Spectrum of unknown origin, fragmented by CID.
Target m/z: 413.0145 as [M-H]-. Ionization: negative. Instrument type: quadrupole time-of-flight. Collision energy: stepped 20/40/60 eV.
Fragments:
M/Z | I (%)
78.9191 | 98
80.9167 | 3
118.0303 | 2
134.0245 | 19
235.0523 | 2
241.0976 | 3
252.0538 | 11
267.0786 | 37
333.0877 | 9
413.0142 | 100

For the [M-H]- case the neutral comes to 413.0145 + 1.0073 = 414.0218 Da.
Elemental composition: C19H15BrN2O4, +0.6 ppm, RDBE 13.
The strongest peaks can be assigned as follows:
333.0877 C19H13N2O4-, loss of hydrogen bromide (BrH)
267.0786 C15H11N2O3-, loss of C4H3BrO
252.0538 C14H8N2O3-, loss of C5H6BrO
134.0245 C7H4NO2-, loss of C12H10BrNO2
78.9191 Br-, loss of C19H14N2O4; bromide
The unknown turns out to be 5-bromo-N-{4-[(2-methoxyphenyl)carbamoyl]phenyl}furan-2-carboxamide; its formula is C19H15BrN2O4 and its SMILES is c1cc(Br)oc1C(=O)Nc1ccc(C(=O)Nc2ccccc2OC)cc1.
